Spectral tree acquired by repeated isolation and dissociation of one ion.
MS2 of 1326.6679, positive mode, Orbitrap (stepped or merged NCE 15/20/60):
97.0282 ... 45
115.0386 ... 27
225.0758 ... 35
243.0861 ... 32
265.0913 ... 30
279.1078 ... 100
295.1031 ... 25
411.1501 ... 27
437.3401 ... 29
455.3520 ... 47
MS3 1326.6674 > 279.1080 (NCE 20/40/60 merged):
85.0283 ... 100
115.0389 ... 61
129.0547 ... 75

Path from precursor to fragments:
C62H104NO29+ -(C51H85NO21)-> C11H19O8+
State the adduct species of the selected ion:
[M+NH4]+
Which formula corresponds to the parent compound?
C62H100O29
Identify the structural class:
Prenol lipids / Terpene glycosides
NPClassifier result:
Terpenoids / Triterpenoids / Oleanane triterpenoids
What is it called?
Astersaponin F
Give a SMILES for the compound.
CC1OC(OC2C(OC(=O)C34CCC(C)(C)CC3C3=CCC5C6(C)CCC(OC7OC(COC8OCC(O)C(O)C8O)C(O)C(O)C7O)C(C)(C)C6CCC5(C)C3(C)CC4O)OCC(O)C2O)C(O)C(O)C1OC1OCC(O)C(OC2OCC(O)C(O)C2O)C1O
Taxa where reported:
Aster tataricus
